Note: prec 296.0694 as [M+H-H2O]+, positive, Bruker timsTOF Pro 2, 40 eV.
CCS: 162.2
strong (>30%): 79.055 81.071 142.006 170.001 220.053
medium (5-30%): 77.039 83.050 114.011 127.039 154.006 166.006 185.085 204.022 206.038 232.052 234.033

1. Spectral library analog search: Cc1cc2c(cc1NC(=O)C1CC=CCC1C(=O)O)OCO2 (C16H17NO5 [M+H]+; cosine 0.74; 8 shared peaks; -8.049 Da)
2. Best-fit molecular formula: C14H16ClNO5
3. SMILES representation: O=C(O)CC1(C(=O)Nc2cccc(Cl)c2O)CCOCC1
